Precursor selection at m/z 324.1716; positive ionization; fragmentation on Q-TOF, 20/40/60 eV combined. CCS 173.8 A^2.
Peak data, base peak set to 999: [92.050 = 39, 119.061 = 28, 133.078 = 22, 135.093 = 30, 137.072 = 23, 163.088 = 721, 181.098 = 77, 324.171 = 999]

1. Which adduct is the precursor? [M+H]+
2. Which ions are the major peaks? 163.088 C9H11N2O+; 135.093 C8H11N2+; 92.050 C6H6N+
3. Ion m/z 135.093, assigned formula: C8H11N2+
4. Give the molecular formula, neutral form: C19H21N3O2
5. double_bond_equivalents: 11
6. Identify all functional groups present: amide, benzene ring, pyridine, morpholine
7. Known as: 1-[4-(morpholin-4-yl)pyridine-2-carbonyl]-1,2,3,4-tetrahydroquinoline
8. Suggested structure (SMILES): O=C(c1cc(N2CCOCC2)ccn1)N1CCCc2ccccc21
